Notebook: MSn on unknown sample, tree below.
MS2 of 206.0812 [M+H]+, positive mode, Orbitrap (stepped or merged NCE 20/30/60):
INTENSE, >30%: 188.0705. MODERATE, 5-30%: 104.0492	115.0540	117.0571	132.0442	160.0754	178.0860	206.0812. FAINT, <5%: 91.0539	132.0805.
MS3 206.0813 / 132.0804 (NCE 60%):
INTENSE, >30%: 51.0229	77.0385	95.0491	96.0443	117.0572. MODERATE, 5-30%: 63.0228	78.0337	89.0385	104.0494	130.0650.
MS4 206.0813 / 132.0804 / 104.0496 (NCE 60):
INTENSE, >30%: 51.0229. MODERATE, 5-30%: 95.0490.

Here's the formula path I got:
C11H12NO3+, minus C2H2O3 gives C9H10N+, minus C2H4 gives C7H6N+
Which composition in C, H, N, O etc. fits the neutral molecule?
C11H11NO3
SMILES:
C1CC(=O)N(c2cccc(C(=O)O)c2)C1
